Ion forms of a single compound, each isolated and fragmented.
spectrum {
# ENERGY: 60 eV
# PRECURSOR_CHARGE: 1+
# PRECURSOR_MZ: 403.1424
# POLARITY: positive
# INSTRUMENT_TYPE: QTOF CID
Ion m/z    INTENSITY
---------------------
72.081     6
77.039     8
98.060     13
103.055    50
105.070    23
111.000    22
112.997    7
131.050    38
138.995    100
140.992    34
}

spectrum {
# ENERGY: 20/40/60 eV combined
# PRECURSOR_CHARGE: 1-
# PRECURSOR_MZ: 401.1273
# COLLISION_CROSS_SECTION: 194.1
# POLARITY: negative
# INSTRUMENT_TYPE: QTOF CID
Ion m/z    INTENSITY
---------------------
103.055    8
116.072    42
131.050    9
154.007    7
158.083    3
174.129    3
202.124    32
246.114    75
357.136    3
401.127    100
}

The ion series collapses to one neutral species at 402.1351 from 403.1424 as [M+H]+, 402.1346 from 401.1273 as [M-H]-.
Which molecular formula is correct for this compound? C21H23ClN2O4. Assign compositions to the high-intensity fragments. from the [M-H]- precursor, 246.114 C14H16NO3-, 202.124 C13H16NO-, 131.050 C9H7O-, 116.072 C5H10NO2-, 103.055 C8H7-. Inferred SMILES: CC(C)C(NC(=O)CC(NC(=O)c1ccccc1Cl)c1ccccc1)C(=O)O.
